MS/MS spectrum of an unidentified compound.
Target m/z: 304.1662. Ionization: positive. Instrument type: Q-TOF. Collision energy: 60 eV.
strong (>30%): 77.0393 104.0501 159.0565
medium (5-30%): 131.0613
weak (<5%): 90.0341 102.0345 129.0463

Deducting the [M+H]+ adduct from the precursor gives 304.1662 - 1.0073 = 303.1589 Da.
Formula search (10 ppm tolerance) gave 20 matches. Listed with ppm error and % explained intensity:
C8H23ClFN7O2 +1.1 ppm, 51%
C16H21N3O3 +2.1 ppm, 98%
C10H22N7O2P +5.5 ppm, 44%
C14H18FN7 -6.1 ppm, 47%
In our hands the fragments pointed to C16H21N3O3: +2.1 ppm, RDBE 8.
Key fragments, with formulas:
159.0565 C9H7N2O+, loss of C7H15NO2
131.0613 C8H7N2+, loss of C8H15NO3
129.0463 C8H5N2+, loss of C8H17NO3
102.0345 C7H4N+, loss of C9H18N2O3
90.0341 C6H4N+, loss of C10H18N2O3
77.0393 C6H5+, loss of C10H17N3O3; phenyl
Substructures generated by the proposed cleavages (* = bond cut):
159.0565 *C(=O)c1nn(C)c2ccccc12
131.0613 *c1nn(C)c2ccccc12
129.0463 *c1nn(C)c2ccccc12
Compound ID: 2-[N-(2,2-dimethylpropyl)-1-(1-methyl-1H-indazol-3-yl)formamido]acetic acid; molecular formula C16H21N3O3; SMILES Cn1nc(C(=O)N(CC(=O)O)CC(C)(C)C)c2ccccc21
